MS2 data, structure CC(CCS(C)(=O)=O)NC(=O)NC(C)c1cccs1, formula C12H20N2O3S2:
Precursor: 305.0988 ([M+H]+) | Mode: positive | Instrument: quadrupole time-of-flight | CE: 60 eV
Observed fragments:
dominant [> 30 %]:
77.0388,111.0272
intermediate [5–30 %]:
67.0546,78.0464,81.0005
minor [≤ 5 %]:
65.0384,85.0110,109.0119,113.0222
Ion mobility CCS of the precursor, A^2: 163.9
